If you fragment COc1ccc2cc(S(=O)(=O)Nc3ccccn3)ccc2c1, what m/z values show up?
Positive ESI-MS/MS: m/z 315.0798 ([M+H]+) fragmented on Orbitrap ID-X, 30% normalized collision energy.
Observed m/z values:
> 30 %: 157.065 [C11H9O+]; 158.072 [C11H10O+]; 173.060; 175.075; 185.071; 221.027 [C11H9O3S+]; 249.102; 315.080 [C16H15N2O3S+] | 5–30 %: 94.052 [C5H6N2+]; 133.065; 157.007 [C5H5N2O2S+]; 251.118 | ≤ 5 %: 161.060; 219.092; 234.079
